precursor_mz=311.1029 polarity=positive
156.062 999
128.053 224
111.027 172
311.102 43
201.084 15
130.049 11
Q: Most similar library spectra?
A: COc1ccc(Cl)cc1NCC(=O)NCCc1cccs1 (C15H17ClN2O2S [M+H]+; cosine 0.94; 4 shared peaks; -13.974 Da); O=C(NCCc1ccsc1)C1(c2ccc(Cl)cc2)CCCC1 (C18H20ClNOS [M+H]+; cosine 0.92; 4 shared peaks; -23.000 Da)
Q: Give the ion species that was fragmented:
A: [M+H]+
Q: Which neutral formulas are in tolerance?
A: C15H16F2N2OS (+1.6 ppm), C12H17F3N2O2S (-2.1 ppm), C11H20Cl2N4O2 (-2.3 ppm), C13H20ClFO5 (-8.7 ppm), C9H16ClF5N4 (-8.8 ppm); 57 CHNOPSFCl formulas within 10 ppm
Q: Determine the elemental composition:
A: C15H16F2N2OS
Q: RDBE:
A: 8
Q: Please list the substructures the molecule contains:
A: amide, aniline nitrogen, benzene ring, thiophene, aryl fluoride
Q: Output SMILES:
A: CC(Nc1ccc(F)c(F)c1)C(=O)NCCc1cccs1
Q: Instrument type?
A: Bruker timsTOF Pro 2
Q: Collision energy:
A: 20 eV
Q: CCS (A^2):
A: 170.0
